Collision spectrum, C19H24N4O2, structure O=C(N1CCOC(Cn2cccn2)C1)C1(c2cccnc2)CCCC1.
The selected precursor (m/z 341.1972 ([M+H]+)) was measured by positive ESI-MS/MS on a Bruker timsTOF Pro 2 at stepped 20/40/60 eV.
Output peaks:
92.050=39% [C6H6N+]; 117.058=5% [C8H7N+]; 118.066=8% [C8H8N+]; 130.066=3% [C9H8N+]; 131.074=3% [C9H9N+]; 144.082=4% [C10H10N+]; 146.097=100% [C10H12N+]; 168.114=8% [C8H14N3O+]; 341.198=95% [C19H25N4O2+]
